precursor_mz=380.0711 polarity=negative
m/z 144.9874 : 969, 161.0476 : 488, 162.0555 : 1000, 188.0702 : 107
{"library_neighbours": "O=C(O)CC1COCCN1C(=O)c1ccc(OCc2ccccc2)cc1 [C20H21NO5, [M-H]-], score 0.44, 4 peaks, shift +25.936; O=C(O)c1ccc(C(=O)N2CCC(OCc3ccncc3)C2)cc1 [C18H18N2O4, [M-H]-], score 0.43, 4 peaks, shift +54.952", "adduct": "[M+HCOO]-", "formula": "C17H15ClFNO3", "smiles": "O=C1CCc2ccc(OCCOc3ccc(F)cc3Cl)cc2N1", "name": "7-[2-(2-chloro-4-fluorophenoxy)ethoxy]-1,2,3,4-tetrahydroquinolin-2-one", "instrument": "Bruker timsTOF Pro 2", "collision_energy": "40 eV", "ccs": "271.7"}
